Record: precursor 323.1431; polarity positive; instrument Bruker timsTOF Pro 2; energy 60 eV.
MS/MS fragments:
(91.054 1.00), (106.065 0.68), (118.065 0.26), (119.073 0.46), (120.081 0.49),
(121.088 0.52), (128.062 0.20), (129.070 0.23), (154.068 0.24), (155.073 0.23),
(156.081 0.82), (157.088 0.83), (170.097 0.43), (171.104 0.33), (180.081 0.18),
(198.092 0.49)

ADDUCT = [M+H]+
FORMULA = C16H22N2O3S
SMILES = N(c1cc(CN(C)C)ccc1C)S(=O)(=O)c1cc(C)oc1C
